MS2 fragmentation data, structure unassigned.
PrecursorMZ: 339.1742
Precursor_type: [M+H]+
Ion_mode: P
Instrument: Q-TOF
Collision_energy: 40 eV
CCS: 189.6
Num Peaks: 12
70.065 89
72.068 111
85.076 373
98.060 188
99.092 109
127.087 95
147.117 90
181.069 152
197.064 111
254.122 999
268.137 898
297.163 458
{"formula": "C17H26N2O3S", "groups": "lactam, tertiary amine, benzene ring", "name": "1-[2-(4-tert-butylbenzenesulfonyl)ethyl]-1,4-diazepan-5-one", "smiles": "CC(C)(C)c1ccc(S(=O)(=O)CCN2CCNC(=O)CC2)cc1"}
